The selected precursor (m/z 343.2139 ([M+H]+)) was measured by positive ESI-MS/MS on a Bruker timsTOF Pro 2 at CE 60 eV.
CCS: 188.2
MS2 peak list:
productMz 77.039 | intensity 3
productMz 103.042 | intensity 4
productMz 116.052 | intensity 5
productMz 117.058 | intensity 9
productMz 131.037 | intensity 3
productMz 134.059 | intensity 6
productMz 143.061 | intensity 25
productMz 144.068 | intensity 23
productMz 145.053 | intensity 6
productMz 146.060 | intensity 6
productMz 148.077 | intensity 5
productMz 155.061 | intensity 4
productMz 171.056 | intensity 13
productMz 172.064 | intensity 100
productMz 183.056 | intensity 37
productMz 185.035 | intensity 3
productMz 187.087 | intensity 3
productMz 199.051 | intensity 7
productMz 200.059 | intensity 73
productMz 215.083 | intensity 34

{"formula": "C19H26N4O2", "smiles": "c1cccc(OC)c1-n1ncc(C(=O)N(C)C2CCN(C)CC2)c1C"}
